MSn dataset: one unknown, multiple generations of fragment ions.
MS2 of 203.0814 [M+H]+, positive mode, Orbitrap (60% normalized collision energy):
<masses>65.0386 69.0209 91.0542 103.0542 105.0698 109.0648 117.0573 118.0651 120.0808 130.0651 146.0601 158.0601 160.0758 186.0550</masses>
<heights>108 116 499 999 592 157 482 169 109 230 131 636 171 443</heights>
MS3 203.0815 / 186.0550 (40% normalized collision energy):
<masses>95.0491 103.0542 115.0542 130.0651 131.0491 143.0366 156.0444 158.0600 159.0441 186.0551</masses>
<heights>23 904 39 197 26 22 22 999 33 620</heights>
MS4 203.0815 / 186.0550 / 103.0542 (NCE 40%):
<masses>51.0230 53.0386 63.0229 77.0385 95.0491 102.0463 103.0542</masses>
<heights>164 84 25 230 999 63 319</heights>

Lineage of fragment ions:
C11H11N2O2+, minus H3N gives C11H8NO2+
MolecularFormula:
C11H10N2O2
What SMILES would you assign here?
Cc1cccc(Oc2cnc(=O)[nH]c2)c1
Which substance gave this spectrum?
Tolimidone
